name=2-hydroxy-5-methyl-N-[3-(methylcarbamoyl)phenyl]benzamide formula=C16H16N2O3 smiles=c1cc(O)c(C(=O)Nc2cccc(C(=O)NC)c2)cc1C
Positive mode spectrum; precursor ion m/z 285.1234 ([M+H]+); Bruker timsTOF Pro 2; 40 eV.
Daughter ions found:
30-100%	94.0655; 120.0449; 135.0450
5-30%	77.0389; 79.0546; 92.0498; 107.0494; 151.0874
Collision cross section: 171.9
